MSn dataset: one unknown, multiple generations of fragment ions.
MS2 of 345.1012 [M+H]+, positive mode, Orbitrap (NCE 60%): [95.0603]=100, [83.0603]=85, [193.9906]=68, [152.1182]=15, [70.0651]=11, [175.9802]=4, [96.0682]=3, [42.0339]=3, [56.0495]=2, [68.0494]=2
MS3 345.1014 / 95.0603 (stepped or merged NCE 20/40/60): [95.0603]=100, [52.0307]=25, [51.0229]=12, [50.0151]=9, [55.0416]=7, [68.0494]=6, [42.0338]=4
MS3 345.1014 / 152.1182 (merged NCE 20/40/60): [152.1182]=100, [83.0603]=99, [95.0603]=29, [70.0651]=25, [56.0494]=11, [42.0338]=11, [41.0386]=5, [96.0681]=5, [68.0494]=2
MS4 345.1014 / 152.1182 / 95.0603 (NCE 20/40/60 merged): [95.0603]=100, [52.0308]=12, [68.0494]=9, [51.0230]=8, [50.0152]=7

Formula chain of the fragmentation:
C16H17N4O3S+, minus C11H10N2O3S gives C5H7N2+
C16H17N4O3S+, minus C8H3NO3S gives C8H14N3+, minus C3H7N gives C5H7N2+
Composition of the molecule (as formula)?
C16H16N4O3S
Structure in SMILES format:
Cn1nccc1CN(C(=O)c1cc2scc(C(=O)O)c2[nH]1)C1CC1
